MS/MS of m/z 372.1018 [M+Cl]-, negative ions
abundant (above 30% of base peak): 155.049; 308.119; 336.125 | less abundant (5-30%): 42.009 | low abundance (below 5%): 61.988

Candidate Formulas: C21H15N5 (-1.0 ppm), C8H22F3N7S2 (-1.8 ppm), C20H19NO4 (+2.9 ppm), C11H24N5O3PS (-4.0 ppm); 28 CHNOPSFCl formulas within 5 ppm
Formula: C21H15N5
Precursor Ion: C21H15ClN5-
Groups: benzene ring, indole
Smiles: c1ccc(-c2ccc(-n3nnnc3-c3c[nH]c4ccccc34)cc2)cc1
Instrument: Orbitrap ID-X, MSn scans merged into one pseudo-MS2
Collision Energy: stepped or merged NCE 15/20/40/60
